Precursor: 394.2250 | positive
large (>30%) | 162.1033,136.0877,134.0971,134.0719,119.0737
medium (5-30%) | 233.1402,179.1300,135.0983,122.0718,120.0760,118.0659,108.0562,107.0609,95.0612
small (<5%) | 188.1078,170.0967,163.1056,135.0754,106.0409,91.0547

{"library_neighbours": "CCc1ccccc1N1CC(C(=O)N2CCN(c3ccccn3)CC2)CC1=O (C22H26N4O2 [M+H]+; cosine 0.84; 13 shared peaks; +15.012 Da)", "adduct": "[M+H]+", "formula": "C22H27N5O2", "precursor_ion": "C22H28N5O2+", "fragments": "179.1300 C9H15N4+; 162.1033 C9H12N3+; 136.0877 C7H10N3+; 134.0971 C9H12N+; 134.0719 C7H8N3+; 119.0737 C8H9N+; 118.0659 C8H8N+; 108.0562 C5H6N3+", "rdbe": "12", "groups": "amide, lactam, benzene ring", "name": "1-(2-ethylphenyl)-4-[4-(pyridazin-3-yl)-1,4-diazepane-1-carbonyl]pyrrolidin-2-one", "smiles": "CCc1ccccc1N1CC(C(=O)N2CCCN(c3cccnn3)CC2)CC1=O", "instrument": "Bruker timsTOF Pro 2", "collision_energy": "60 eV", "ccs": "187.1"}
